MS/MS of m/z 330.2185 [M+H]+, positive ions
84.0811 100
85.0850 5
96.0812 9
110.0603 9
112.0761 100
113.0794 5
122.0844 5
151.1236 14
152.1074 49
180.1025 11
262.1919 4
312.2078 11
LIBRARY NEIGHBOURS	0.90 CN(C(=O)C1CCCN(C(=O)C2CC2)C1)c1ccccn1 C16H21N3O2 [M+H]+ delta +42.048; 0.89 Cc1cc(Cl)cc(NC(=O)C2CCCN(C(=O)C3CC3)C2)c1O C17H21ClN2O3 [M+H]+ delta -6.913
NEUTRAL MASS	329.2103
CANDIDATE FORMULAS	C19H27N3O2 (+2.7 ppm), C9H28FN9OS (-2.8 ppm), C16H28F5N (-9.0 ppm); 19 CHNOPSFCl formulas within 10 ppm
FORMULA	C19H27N3O2
PRECURSOR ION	C19H28N3O2+
DIAGNOSTIC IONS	84.0811 = tetrahydropyridinium (piperidine type)
NAME	1-cyclopropanecarbonyl-N-{2-[ethyl(methyl)amino]phenyl}piperidine-3-carboxamide
SMILES	CCN(C)c1ccccc1NC(=O)C1CCCN(C(=O)C2CC2)C1
INSTRUMENT	Bruker timsTOF Pro 2
COLLISION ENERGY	40 eV
CCS	175.1
